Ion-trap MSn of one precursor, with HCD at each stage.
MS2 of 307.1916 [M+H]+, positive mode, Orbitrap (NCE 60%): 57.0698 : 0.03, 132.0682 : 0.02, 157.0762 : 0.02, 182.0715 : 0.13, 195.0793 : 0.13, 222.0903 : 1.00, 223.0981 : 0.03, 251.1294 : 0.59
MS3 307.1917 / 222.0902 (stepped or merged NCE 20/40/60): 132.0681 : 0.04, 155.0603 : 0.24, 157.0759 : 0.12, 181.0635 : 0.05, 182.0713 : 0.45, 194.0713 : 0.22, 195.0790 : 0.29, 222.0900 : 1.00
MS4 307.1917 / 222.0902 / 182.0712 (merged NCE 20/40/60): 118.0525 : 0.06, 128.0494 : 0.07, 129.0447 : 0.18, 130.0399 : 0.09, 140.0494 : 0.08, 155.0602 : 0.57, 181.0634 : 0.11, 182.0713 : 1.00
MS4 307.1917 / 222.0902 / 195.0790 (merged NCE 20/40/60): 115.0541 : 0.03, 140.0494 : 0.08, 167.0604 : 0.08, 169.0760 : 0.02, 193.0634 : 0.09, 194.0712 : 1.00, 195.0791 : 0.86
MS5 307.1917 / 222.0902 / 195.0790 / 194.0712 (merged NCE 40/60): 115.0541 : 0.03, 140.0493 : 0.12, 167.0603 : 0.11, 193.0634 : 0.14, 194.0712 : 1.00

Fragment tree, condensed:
C19H23N4+, minus C6H13 gives C13H10N4+, minus C2H2N gives C11H8N3+
C19H23N4+, minus C6H13 gives C13H10N4+, minus CHN gives C12H9N3+, minus H gives C12H8N3+
{"formula": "C19H22N4", "smiles": "CCCc1cc(NC(C)CC)n2c(nc3ccccc32)c1C#N"}
